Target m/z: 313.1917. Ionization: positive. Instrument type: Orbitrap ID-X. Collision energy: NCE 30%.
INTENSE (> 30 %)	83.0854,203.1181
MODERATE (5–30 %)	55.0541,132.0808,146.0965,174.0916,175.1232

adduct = [M+H]+
neutral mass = 312.1838
precursor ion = C19H25N2O2+
fragments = 203.1181 C12H15N2O+, 175.1232 C11H15N2+, 174.0916 C11H12NO+, 146.0965 C10H12N+, 132.0808 C9H10N+, 83.0854 C6H11+, 55.0541 C4H7+
formula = C19H24N2O2
rdbe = 9
class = Organoheterocyclic compounds > Tetrahydroisoquinolines
groups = amide; lactam; benzene ring; piperazine
smiles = O=C(C1CCCCC1)N1CC(=O)N2CCc3ccccc3C2C1
name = Praziquantel
